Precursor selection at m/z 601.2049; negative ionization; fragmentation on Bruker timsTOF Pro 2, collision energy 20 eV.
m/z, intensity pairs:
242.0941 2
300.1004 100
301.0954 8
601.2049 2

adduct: [2M-H]-
formula: C15H15N3O4
fragments: 300.1004 C15H14N3O4-
groups: carboxylic acid, amide, benzene ring, pyrazole
smiles: O=C(O)COc1cccc(NC(=O)c2cnn(C3CC3)c2)c1
